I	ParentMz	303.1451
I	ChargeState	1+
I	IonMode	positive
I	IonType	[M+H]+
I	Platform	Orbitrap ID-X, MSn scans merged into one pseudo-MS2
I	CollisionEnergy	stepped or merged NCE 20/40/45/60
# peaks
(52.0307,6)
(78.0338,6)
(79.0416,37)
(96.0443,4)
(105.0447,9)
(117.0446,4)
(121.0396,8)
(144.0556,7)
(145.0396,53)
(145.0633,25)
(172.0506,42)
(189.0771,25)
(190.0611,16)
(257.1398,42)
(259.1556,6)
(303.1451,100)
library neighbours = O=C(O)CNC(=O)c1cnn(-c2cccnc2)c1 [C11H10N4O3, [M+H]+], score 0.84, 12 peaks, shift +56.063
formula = C15H18N4O3
smiles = CCC(C)C(NC(=O)c1cnn(-c2cccnc2)c1)C(=O)O
